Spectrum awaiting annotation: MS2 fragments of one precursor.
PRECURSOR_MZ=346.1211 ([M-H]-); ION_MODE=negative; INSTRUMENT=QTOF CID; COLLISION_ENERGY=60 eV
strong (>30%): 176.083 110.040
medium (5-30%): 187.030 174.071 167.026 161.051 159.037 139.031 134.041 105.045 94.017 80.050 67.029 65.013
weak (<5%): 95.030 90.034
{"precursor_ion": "C17H17FN3O4-", "formula": "C17H18FN3O4", "rdbe": "10", "smiles": "C1CN(C(=O)c2cncn2-c2ccc(F)cc2)C(COC)(C(=O)O)C1"}
